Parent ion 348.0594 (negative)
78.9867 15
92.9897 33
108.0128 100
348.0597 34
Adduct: [M-H]-
Formula: C13H17ClFN3O3S
Fragments: 108.0128 C2H6NO2S-, 78.9867 CH3O2S-
Smiles: CNS(=O)(=O)CC(=O)NC1CCN(c2ccc(F)c(Cl)c2)C1
Instrument: Bruker timsTOF Pro 2
Collision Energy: 20/40/60 eV combined
Ccs: 178.7
